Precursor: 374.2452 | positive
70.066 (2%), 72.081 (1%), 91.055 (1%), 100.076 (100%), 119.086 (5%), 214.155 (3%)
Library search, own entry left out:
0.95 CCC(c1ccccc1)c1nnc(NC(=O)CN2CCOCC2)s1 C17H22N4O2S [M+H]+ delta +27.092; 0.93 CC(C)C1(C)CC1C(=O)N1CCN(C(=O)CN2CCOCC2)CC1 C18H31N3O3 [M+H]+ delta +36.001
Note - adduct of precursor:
[M+H]+
Identify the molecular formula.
C21H31N3O3
What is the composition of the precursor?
C21H32N3O3+
Note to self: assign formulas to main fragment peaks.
119.086 C9H11+; 100.076 C5H10NO+
Diagnostic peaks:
100.076 = methylene-morpholinium
Please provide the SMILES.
CC(C)(CC(=O)N1CCN(C(=O)CN2CCOCC2)CC1)c1ccccc1
MS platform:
Bruker timsTOF Pro 2
Energy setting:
40 eV
CCS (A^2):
185.3
